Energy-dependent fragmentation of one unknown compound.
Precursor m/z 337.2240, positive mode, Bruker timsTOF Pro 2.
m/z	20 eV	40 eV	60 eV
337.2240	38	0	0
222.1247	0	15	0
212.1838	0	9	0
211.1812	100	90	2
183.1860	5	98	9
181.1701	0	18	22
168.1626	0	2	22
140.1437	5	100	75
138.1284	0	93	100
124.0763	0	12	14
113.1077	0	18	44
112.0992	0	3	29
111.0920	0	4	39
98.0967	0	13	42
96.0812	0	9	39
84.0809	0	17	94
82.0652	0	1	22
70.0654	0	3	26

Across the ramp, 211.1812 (C12H23N2O+) is the base peak at the low end and 138.1284 (C9H16N+) at the high end.
Precursor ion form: [M+H]+. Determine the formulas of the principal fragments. 222.1247 C11H16N3O2+, 211.1812 C12H23N2O+, 183.1860 C11H23N2+, 181.1701 C11H21N2+, 168.1626 C10H20N2+, 140.1437 C9H18N+, 138.1284 C9H16N+, 124.0763 C7H10NO+. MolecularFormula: C17H28N4O3. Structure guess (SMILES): Cc1cc(NC(=O)CN(C)C2CCCN(CC(C)(C)C)C2=O)no1. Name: 2-{[1-(2,2-dimethylpropyl)-2-oxopiperidin-3-yl](methyl)amino}-N-(5-methyl-1,2-oxazol-3-yl)acetamide.
